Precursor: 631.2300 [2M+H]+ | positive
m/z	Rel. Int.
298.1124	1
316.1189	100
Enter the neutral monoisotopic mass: 315.1107
Write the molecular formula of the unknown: C17H17NO5
Instrument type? Bruker timsTOF Pro 2
Which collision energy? 20 eV
CCS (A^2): 244.3
